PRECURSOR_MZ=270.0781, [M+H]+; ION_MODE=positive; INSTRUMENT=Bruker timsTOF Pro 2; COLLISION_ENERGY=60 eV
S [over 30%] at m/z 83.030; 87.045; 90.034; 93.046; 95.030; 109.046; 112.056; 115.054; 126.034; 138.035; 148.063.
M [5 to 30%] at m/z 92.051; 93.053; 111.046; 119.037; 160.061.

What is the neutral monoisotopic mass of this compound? 269.0700
Key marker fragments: 109.046 = fluorobenzyl
Elemental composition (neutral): C12H12FNO5
IHD? 7
What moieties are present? carboxylic acid; amide; benzene ring; aryl fluoride
Record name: 4-(1,4-dioxane-2-amido)-3-fluorobenzoic acid
Please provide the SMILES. O=C(O)c1ccc(NC(=O)C2COCCO2)c(F)c1
